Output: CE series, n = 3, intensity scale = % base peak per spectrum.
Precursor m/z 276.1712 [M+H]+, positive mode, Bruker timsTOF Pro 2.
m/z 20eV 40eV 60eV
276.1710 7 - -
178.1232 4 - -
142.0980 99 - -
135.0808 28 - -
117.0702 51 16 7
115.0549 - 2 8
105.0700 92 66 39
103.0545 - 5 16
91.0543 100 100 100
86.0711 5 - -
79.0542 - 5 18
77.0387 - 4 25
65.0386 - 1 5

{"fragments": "142.0980 C6H12N3O+, 135.0808 C9H11O+, 117.0702 C9H9+, 105.0700 C8H9+, 103.0545 C8H7+, 91.0543 C7H7+, 79.0542 C6H7+, 77.0387 C6H5+", "formula": "C15H21N3O2", "smiles": "CCc1nc(CN(C)C(CCO)c2ccccc2)no1"}
